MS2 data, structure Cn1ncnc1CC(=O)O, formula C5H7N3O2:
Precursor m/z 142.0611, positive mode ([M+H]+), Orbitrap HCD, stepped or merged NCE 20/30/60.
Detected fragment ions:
1) 42.034 5
2) 43.029 2
3) 54.034 34
4) 69.045 5
5) 96.055 100 (C4H6N3+)
6) 114.066 30 (C4H8N3O+)
7) 142.061 59 (C5H8N3O2+)
